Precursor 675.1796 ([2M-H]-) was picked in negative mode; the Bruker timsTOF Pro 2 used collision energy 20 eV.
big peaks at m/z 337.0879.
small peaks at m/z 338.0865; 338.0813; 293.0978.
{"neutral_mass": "338.0936", "formula": "C15H18N2O5S"}
